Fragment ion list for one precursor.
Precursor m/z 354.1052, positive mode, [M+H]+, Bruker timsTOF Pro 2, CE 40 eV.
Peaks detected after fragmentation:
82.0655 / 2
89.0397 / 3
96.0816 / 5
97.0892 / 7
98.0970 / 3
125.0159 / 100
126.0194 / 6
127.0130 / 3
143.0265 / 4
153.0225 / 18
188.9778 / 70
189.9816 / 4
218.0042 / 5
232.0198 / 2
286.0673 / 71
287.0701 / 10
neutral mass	353.0965
precursor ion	C16H21ClN3O2S+
fragments	286.0673 C13H17ClNO2S+, 218.0042 C8H9ClNO2S+, 188.9778 C7H6ClO2S+, 125.0159 C7H6Cl+, 98.0970 C6H12N+, 97.0892 C6H11N+, 96.0816 C6H10N+
diagnostic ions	125.0159 = chlorobenzyl
formula	C16H20ClN3O2S
rdbe	8
groups	sulfonamide; benzene ring; piperidine; pyrazole; aryl chloride
smiles	Cc1ccc(S(=O)(=O)N2CCC(Cn3cccn3)CC2)cc1Cl
